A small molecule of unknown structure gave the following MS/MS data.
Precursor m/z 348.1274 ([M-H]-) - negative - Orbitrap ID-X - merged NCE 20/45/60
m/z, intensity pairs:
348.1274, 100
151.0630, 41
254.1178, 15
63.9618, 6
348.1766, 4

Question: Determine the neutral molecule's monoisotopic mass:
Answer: 349.1348
Question: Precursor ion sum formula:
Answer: C18H22NO4S-
Question: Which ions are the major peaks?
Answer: 151.0630 C8H9NO2-, 63.9618 O2S-
Question: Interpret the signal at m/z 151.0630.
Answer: C8H9NO2-
Question: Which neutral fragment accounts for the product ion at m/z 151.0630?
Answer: C10H13O2S
Question: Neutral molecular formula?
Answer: C18H23NO4S
Question: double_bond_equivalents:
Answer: 8
Question: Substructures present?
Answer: methoxy, aniline nitrogen, sulfonamide, benzene ring
Question: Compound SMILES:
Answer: COc1cc(NS(=O)(=O)c2c(C)c(C)cc(C)c2C)cc(OC)c1
